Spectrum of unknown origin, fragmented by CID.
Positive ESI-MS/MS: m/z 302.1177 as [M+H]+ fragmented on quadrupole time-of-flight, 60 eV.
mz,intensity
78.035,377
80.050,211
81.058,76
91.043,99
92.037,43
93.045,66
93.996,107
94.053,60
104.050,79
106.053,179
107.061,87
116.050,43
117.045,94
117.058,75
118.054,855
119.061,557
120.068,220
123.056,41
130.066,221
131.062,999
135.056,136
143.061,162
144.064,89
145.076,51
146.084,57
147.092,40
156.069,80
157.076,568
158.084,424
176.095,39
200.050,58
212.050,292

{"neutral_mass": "301.1096", "precursor_ion": "C12H20N3O4S+", "fragments": "158.084 C10H10N2+; 157.076 C10H9N2+; 131.062 C8H7N2+; 119.061 C7H7N2+; 118.054 C7H6N2+", "formula": "C12H19N3O4S", "rdbe": "5", "groups": "alcohol; methoxy; aniline nitrogen; sulfonamide; pyridine; pyrrolidine", "smiles": "CNS(=O)(=O)c1ccc(N2CC(OC)CC2CO)nc1"}
